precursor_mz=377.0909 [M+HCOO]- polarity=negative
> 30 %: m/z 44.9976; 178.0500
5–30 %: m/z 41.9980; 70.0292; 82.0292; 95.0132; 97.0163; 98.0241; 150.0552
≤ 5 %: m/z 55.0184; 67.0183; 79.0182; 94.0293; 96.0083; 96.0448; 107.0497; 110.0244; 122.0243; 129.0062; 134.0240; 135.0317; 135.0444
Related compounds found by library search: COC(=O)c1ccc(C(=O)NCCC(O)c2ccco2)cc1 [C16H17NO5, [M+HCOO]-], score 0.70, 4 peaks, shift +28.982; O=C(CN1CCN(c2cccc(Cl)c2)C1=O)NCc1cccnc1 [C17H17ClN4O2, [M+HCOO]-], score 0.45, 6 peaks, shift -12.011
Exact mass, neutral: 332.0928
Formula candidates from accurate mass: C17H17ClN2O3 (-0.2 ppm), C15H13FN4O4 (+1.8 ppm), C12H17ClF4N2O2 (+3.7 ppm), C9H14FN8O3P (+5.0 ppm); 36 CHNOPSFCl formulas within 5 ppm
Chemical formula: C17H17ClN2O3
Diagnostic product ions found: 41.9980 = cyanate
Determine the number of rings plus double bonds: 10
SMILES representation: Cc1ccc(N2CC(C(=O)NCc3ccco3)CC2=O)cc1Cl
Name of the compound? 1-(3-chloro-4-methylphenyl)-N-(furan-2-ylmethyl)-5-oxopyrrolidine-3-carboxamide
MS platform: Orbitrap ID-X
Energy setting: NCE 60%
